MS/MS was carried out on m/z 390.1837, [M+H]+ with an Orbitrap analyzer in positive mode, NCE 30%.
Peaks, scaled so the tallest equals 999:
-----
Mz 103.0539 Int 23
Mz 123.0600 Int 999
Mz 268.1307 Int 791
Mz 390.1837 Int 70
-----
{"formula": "C21H20FN7", "precursor_ion": "C21H21FN7+", "fragments": "268.1307 C13H14N7+; 123.0600 C8H8F+", "smiles": "CC(Nc1cc(-c2cnn(C)c2)cc(Nc2cnccn2)n1)c1ccc(F)cc1", "name": "ilginatinib"}
